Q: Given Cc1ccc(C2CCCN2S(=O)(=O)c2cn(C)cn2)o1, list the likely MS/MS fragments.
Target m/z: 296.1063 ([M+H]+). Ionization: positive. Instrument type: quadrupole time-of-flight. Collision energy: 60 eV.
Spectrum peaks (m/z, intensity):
77.0375=148(C6H5+) 77.0405=189 81.0461=187(C4H5N2+) 91.0545=999(C7H7+) 95.0479=82(C6H7O+) 115.0548=289(C9H7+) 115.0574=75 136.0747=65(C8H10NO+)
CCS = 232.5
